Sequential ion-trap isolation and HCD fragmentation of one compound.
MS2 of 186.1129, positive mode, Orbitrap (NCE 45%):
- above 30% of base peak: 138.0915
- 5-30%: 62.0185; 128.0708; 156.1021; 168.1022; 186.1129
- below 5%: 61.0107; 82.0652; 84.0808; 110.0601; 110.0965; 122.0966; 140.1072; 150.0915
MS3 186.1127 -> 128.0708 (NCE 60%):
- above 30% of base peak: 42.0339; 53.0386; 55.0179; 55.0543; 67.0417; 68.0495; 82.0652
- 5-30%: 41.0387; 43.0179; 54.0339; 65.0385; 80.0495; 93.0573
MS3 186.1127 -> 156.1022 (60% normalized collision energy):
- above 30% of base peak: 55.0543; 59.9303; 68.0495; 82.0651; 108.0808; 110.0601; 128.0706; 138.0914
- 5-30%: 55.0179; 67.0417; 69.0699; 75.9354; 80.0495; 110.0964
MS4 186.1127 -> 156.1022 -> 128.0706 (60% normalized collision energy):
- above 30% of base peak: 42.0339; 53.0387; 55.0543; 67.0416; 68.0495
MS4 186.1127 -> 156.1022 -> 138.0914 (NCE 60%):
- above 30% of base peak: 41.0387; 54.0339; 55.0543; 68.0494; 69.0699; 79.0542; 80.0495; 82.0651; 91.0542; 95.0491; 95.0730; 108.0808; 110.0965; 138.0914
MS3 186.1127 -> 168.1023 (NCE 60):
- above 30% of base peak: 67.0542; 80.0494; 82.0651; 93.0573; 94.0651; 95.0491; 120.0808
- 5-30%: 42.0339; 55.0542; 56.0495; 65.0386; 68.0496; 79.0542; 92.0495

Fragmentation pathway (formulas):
C9H16NO3+ -(C3H6O)-> C6H10NO2+
C9H16NO3+ -(CH2O)-> C8H14NO2+ -(C2H4)-> C6H10NO2+
C9H16NO3+ -(CH2O)-> C8H14NO2+ -(H2O)-> C8H12NO+
C9H16NO3+ -(H2O)-> C9H14NO2+
Which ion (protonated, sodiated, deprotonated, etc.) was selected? [M+H]+. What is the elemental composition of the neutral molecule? C9H15NO3. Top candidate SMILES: O=C1C2CCN(CC2)C1(CO)CO. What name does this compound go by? prima-1.
